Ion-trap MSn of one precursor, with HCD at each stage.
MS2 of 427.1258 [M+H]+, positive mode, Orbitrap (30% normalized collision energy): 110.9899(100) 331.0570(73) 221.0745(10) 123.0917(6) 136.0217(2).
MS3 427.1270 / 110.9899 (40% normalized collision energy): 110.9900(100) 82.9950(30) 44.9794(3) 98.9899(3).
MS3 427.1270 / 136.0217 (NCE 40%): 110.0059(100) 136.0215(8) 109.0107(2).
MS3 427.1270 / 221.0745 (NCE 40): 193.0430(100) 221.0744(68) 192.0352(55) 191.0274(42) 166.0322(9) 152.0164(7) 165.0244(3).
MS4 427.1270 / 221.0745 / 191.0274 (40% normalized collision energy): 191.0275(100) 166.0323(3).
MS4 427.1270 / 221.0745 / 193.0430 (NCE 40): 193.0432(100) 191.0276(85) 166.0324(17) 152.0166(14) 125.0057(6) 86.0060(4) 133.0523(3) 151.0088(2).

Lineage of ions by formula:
C21H23N4O2S2+, minus C16H20N4OS gives C5H3OS+
C21H23N4O2S2+, minus C14H17N3O2S gives C7H6NS+
C21H23N4O2S2+, minus C10H10N2OS gives C11H13N2OS+, minus C2H6 gives C9H7N2OS+
C21H23N4O2S2+, minus C10H10N2OS gives C11H13N2OS+, minus C2H4 gives C9H9N2OS+
Question: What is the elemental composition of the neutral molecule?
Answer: C21H22N4O2S2
Question: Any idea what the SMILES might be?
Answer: CCOc1cccc2sc(N(CCn3nc(C)cc3C)C(=O)c3cccs3)nc12
